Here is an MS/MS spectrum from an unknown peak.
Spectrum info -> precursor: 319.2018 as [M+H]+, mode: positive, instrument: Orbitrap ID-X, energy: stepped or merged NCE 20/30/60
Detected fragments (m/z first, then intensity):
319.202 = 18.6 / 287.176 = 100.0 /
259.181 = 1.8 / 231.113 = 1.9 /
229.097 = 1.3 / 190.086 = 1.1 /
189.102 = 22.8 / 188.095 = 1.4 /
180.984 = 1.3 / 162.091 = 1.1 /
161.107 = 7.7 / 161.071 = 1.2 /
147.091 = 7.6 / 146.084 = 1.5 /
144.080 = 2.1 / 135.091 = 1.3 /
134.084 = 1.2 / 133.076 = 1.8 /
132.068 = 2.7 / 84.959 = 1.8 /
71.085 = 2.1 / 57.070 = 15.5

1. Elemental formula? C18H26N2O3
2. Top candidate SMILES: COCCN1C(=O)CCc2cc(NC(=O)CC(C)(C)C)ccc21
3. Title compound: N-[1-(2-METHOXYETHYL)-2-OXO-1,2,3,4-TETRAHYDROQUINOLIN-6-YL]-3,3-DIMETHYLBUTANAMIDE
